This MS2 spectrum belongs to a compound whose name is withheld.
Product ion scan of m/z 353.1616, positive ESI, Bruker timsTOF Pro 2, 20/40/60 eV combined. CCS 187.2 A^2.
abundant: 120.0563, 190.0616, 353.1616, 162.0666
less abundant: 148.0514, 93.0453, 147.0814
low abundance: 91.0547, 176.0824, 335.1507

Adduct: [M+H]+
Formula: C19H20N4O3
Name: 8-methoxy-2-[5-methyl-2-(1-methyl-1H-pyrazol-4-yl)-1,3-oxazole-4-carbonyl]-1,2,3,4-tetrahydroisoquinoline
Smiles: Cn1cc(-c2nc(C(=O)N3CCc4cccc(OC)c4C3)c(C)o2)cn1
